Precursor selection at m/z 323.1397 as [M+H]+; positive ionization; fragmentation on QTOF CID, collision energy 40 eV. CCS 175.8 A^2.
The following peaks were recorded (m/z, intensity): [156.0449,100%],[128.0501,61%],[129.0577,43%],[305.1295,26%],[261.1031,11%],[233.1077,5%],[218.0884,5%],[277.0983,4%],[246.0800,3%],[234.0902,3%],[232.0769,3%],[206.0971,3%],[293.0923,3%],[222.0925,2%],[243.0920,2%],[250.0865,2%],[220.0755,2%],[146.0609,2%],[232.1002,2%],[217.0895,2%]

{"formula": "C19H18N2O3", "name": "N-[4-ethoxy-3-(hydroxymethyl)phenyl]isoquinoline-4-carboxamide", "smiles": "CCOc1ccc(NC(=O)c2cncc3ccccc23)cc1CO"}
